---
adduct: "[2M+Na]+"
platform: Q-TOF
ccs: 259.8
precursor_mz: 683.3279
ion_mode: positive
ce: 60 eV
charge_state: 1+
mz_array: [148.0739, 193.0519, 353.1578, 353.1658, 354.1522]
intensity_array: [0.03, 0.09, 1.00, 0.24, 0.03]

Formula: C17H22N4O3
Smiles: Cc1noc(C2(NC(=O)c3cccc(N(C)C)c3)CCOCC2)n1
